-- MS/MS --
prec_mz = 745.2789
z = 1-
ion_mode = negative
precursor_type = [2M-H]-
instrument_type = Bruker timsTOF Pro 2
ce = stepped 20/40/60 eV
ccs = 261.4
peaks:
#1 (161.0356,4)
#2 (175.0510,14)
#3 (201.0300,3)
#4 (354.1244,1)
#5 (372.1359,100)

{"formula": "C22H19N3O3", "groups": "amide, benzene ring, pyrimidine", "smiles": "CC(NC(=O)Cn1c(=O)[nH]c(=O)c2ccccc21)c1ccc2ccccc2c1"}
